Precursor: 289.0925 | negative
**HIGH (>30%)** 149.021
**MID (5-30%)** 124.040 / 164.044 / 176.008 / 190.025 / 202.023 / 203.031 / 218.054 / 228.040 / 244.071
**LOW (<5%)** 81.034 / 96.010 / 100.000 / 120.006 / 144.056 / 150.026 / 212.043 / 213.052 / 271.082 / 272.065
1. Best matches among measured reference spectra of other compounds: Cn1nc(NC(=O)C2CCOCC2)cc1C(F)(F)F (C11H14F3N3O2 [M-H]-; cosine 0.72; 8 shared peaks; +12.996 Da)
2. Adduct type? [M-H]-
3. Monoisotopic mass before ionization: 290.0991
4. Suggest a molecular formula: C11H13F3N4O2
5. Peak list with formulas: 218.054 C8H7F3N3O-, 202.023 C7H3F3N3O-, 176.008 C5HF3N3O-
6. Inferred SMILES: Cn1nc(NC(=O)C2CCC2C(N)=O)cc1C(F)(F)F
7. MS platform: Bruker timsTOF Pro 2
8. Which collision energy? 40 eV
9. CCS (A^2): 163.2
